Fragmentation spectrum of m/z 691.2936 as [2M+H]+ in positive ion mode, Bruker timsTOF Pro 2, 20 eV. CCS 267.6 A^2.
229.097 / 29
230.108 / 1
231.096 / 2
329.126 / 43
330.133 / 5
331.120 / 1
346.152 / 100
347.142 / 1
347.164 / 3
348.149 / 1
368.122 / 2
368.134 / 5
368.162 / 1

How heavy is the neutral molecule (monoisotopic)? 345.1437. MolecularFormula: C16H19N5O4. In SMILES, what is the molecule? NC(=O)C(NC(=O)c1ccc2c(c1)[nH]c(=O)n2C1CCCC1)C(N)=O. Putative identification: 2-[(1-cyclopentyl-2-oxo-2,3-dihydro-1H-1,3-benzodiazol-5-yl)formamido]propanediamide.
